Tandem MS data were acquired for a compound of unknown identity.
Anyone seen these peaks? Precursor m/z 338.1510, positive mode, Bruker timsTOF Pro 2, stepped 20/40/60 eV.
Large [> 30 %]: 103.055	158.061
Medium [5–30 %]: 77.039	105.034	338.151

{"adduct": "[M+H]+", "neutral_mass": "337.1426", "fragments": "158.061 C10H8NO+, 77.039 C6H5+", "formula": "C19H19N3O3", "groups": "ester; methoxy; benzene ring; pyrazole", "name": "methyl 1-[(5-phenyl-1,3-oxazol-2-yl)methyl]-4,5,6,7-tetrahydro-1H-indazole-4-carboxylate", "smiles": "COC(=O)C1CCCc2c1cnn2Cc1ncc(-c2ccccc2)o1"}
